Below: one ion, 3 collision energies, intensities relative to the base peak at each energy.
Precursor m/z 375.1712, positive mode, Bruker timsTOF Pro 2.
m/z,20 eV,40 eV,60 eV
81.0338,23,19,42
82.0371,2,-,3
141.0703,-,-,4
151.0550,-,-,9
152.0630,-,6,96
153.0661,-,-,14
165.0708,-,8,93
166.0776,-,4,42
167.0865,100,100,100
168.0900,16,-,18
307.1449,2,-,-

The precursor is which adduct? [M+H]+. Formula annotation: C23H22N2O3. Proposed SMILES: O=C(NC(c1ccccc1)c1ccccc1)C1CC(=O)N(Cc2ccco2)C1.
